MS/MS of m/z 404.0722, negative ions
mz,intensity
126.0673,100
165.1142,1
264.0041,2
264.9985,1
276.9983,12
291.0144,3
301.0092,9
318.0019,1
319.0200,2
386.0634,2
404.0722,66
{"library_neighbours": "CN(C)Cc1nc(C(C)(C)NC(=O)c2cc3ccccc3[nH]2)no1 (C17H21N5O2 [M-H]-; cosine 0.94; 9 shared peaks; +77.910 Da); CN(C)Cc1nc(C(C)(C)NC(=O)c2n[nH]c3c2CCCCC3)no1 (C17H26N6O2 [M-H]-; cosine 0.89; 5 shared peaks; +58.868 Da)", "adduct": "[M-H]-", "formula": "C17H20BrN5O2", "fragments": "301.0092 C13H10BrN4-, 276.9983 C12H10BrN2O-, 126.0673 C5H8N3O-", "smiles": "CN(C)Cc1nc(C(C)(C)NC(=O)c2cc3ccc(Br)cc3[nH]2)no1", "name": "6-bromo-N-(2-{5-[(dimethylamino)methyl]-1,2,4-oxadiazol-3-yl}propan-2-yl)-1H-indole-2-carboxamide", "instrument": "Bruker timsTOF Pro 2", "collision_energy": "20 eV", "ccs": "192.7"}
